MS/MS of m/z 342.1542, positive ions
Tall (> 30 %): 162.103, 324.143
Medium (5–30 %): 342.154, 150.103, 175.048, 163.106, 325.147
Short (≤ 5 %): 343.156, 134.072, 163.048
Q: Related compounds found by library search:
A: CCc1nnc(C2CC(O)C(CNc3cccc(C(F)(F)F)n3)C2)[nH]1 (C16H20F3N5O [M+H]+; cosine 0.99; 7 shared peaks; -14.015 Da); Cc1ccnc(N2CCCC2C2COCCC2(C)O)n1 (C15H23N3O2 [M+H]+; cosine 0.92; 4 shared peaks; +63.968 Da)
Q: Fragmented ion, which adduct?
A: [M+H]+
Q: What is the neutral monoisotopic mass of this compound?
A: 341.1463
Q: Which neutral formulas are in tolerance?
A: C10H24FN7OS2 (+0.4 ppm), C15H18F3N5O (+1.7 ppm), C12H22F3N5OS (-8.2 ppm); 43 CHNOPSFCl formulas within 10 ppm
Q: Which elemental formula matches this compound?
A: C15H18F3N5O
Q: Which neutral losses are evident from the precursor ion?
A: H2O (water) to 324.143
Q: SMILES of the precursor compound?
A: Cc1nnc(C2CC(O)C(CNc3cccc(C(F)(F)F)n3)C2)[nH]1
Q: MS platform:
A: Bruker timsTOF Pro 2
Q: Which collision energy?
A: 20 eV
Q: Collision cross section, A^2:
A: 177.2
